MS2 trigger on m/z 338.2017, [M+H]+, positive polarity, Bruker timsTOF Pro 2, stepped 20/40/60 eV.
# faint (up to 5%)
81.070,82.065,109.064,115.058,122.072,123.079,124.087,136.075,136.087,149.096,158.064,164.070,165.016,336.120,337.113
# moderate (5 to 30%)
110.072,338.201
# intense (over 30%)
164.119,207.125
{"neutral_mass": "337.1936", "precursor_ion": "C16H28N5OS+", "formula": "C16H27N5OS", "smiles": "CC1CN(C(=O)NC(c2nnc3n2CCC3)C(C)C)CC(C)S1", "name": "2,6-dimethyl-N-(2-methyl-1-{5H,6H,7H-pyrrolo[2,1-c][1,2,4]triazol-3-yl}propyl)thiomorpholine-4-carboxamide"}
